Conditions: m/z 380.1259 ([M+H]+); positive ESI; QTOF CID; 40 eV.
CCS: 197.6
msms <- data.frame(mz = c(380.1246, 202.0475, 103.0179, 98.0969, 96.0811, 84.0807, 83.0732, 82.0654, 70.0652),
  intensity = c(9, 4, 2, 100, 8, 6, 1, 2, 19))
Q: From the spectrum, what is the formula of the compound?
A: C15H20F3N3O3S
Q: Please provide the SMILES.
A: CN1CCCC(NS(=O)(=O)c2ccc(C(=O)NCC(F)(F)F)cc2)C1
